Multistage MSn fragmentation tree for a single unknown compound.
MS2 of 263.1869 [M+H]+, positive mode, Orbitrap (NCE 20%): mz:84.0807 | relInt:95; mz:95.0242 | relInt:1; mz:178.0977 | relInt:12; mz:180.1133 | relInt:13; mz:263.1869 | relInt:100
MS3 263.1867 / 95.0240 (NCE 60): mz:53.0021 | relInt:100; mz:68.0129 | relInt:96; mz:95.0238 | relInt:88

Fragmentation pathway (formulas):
C14H23N4O+, minus C10H20N2 gives C4H3N2O+
What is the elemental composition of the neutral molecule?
C14H22N4O
Resolved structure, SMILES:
CC1(CNC(=O)c2cnn(C3CCCNC3)c2)CC1
